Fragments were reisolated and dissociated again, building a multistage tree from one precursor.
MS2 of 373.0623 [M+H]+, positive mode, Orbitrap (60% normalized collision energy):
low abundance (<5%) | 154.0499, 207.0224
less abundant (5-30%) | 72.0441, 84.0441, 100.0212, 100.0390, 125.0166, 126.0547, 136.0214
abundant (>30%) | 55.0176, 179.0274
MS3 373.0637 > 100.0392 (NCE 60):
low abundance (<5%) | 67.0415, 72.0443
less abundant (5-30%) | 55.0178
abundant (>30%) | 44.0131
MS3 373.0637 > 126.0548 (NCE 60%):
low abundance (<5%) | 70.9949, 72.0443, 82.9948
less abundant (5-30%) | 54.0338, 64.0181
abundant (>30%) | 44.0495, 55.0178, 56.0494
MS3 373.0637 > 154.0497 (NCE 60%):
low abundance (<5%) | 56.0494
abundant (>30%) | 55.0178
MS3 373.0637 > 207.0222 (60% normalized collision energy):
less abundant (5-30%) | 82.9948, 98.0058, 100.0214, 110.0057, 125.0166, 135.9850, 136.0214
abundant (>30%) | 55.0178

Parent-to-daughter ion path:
C13H17N4O5S2+ -(C9H11N3O3S2)-> C4H6NO2+
C13H17N4O5S2+ -(C7H9N3O3S2)-> C6H8NO2+
C13H17N4O5S2+ -(C4H10N2O3S)-> C9H7N2O2S+
1. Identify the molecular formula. C13H16N4O5S2
2. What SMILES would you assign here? c1cscc1-c1noc(CCC(=O)NCCC(=O)NS(C)(=O)=O)n1
